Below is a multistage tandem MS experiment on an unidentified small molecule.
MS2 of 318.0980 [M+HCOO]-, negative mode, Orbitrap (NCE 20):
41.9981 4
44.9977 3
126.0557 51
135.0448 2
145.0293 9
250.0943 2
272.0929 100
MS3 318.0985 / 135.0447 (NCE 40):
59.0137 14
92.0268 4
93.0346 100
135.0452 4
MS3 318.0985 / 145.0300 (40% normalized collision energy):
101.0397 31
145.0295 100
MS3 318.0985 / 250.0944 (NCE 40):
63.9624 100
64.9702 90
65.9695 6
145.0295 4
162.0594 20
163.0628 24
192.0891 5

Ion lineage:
C16H16NO6-, minus C7H11NO4 gives C9H5O2-
Determine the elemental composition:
C15H15NO4
Proposed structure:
O=C(NCC1(O)CCC1)c1cc(=O)c2ccccc2o1
